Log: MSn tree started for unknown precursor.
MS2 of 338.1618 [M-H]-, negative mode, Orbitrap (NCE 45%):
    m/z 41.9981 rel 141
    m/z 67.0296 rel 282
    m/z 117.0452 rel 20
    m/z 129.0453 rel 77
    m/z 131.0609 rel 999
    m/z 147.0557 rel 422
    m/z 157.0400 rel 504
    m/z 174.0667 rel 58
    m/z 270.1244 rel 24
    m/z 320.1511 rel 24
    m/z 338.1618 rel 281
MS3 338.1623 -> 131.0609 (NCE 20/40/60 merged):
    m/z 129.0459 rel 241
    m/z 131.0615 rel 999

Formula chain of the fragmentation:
C18H20N5O2- -(C10H13N3O2)-> C8H7N2-
1. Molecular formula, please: C18H21N5O2
2. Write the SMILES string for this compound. O=C(Cc1c[nH]c2cccnc12)NC1CC(Cn2cccn2)CC1O
